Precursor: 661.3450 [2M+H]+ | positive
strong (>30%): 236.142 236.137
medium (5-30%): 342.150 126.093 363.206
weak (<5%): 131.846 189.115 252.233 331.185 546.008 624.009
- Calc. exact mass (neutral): 330.1692
- Which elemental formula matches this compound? C17H22N4O3
- What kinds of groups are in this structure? amide; methoxy; pyridine; pyrrolidine; pyrazole
- Best-matching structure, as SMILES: C1C(OC)CC(COc2cccnc2)N1C(=O)c1cc(CC)n[nH]1
- MS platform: Bruker timsTOF Pro 2
- Energy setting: 40 eV
- Collision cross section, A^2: 250.7
